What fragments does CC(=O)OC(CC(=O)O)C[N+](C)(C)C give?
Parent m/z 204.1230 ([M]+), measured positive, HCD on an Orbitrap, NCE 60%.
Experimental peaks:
> 43.018|10 (C2H3O+)
> 57.033|9 (C3H5O+)
> 58.065|3 (C3H8N+)
> 60.081|10 (C3H10N+)
> 84.081|4 (C5H10N+)
> 85.028|100 (C4H5O2+)
